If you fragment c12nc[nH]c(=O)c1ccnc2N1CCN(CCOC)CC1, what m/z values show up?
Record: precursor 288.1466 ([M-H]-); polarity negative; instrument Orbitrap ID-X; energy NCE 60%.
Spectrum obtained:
(145.0275,0.03) <C7H3N3O->|(146.0354,0.04) <C7H4N3O->|(159.0431,0.40) <C8H5N3O->|(160.0383,0.24) <C7H4N4O->|(161.0461,0.10) <C7H5N4O->|(171.0306,0.02) <C8H3N4O->|(172.0512,0.03) <C9H6N3O->|(173.0461,0.47) <C8H5N4O->|(185.0461,0.22) <C9H5N4O->|(187.0617,1.00) <C9H7N4O->|(199.0492,0.04) <C9H5N5O->|(201.0775,0.05) <C10H9N4O->|(214.0726,0.05) <C10H8N5O->|(215.0932,0.05) <C11H11N4O->|(228.0884,0.05) <C11H10N5O->|(288.1456,0.08) <C14H18N5O2->.
